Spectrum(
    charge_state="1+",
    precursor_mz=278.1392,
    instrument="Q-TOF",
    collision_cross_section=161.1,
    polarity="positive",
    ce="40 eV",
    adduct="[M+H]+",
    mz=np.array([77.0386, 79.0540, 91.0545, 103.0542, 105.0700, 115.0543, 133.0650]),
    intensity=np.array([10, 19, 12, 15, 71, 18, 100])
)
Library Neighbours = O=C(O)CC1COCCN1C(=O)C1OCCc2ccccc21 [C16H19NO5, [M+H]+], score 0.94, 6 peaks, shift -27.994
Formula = C15H19NO4
Fragments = 133.0650 C9H9O+, 115.0543 C9H7+, 105.0700 C8H9+, 103.0542 C8H7+, 79.0540 C6H7+
Diagnostic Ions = 91.0545 = benzyl/tropylium; 77.0386 = phenyl
Smiles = CCc1ccccc1C(=O)N1CCC(OC)(C(=O)O)C1
